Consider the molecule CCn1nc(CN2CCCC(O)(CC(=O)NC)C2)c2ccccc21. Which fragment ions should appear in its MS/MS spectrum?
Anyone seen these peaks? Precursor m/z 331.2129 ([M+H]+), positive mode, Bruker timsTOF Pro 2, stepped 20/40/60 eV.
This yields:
m/z 77.039, Int. 32 | m/z 104.050, Int. 54 | m/z 131.062, Int. 527 | m/z 159.093, Int. 999 | m/z 331.214, Int. 284.
